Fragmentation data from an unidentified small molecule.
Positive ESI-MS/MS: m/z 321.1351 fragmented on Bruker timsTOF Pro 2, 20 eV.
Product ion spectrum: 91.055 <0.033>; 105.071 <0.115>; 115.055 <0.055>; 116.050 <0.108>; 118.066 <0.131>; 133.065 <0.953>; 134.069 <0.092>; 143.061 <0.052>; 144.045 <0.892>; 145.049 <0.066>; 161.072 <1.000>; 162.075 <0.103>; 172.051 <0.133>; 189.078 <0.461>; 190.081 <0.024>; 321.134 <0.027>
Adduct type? [M+H]+
Neutral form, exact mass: 320.1273
Precursor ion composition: C18H17N4O2+
Label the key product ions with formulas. 189.078 C9H9N4O+, 172.051 C9H6N3O+, 144.045 C9H6NO+, 133.065 C9H9O+, 118.066 C8H8N+, 116.050 C8H6N+, 115.055 C9H7+, 105.071 C8H9+
Annotate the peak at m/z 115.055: C9H7+
What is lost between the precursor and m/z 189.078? C9H8O
Are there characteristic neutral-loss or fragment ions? 91.055 = benzyl/tropylium
Candidate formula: C18H16N4O2
How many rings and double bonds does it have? 13
Anyone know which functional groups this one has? amide; alcohol; benzene ring
Please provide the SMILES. O=C(NC1c2ccccc2CC1O)c1ccccc1-n1ccnn1
